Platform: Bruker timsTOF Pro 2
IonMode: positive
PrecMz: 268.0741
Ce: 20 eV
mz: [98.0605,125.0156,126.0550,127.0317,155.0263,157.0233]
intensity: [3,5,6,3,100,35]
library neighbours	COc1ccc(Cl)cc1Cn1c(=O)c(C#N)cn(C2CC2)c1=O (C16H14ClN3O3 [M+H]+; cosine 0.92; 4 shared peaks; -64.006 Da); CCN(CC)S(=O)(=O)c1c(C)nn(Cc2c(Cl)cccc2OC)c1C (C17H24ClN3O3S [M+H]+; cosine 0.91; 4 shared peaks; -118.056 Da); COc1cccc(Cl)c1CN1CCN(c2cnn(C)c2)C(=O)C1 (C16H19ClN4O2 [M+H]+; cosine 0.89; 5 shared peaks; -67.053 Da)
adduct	[M+H]+
formula	C13H14ClNO3
fragments	155.0263 C8H8ClO+; 126.0550 C6H8NO2+; 125.0156 C7H6Cl+; 98.0605 C5H8NO+
smiles	COc1cccc(Cl)c1CN1C(=O)CC(C)C1=O
